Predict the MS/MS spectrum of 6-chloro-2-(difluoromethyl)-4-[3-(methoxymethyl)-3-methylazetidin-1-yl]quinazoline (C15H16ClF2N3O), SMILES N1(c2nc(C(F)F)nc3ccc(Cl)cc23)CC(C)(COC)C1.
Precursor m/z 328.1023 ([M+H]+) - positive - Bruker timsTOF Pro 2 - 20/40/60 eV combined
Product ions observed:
328.1026=999 (C15H17ClF2N3O+); 296.0758=32 (C14H13ClF2N3+); 242.0296=536 (C10H7ClF2N3+); 230.0323=22; 222.0231=186 (C10H6ClFN3+); 195.0120=41 (C9H5ClFN2+); 163.0059=40 (C8H4ClN2+)
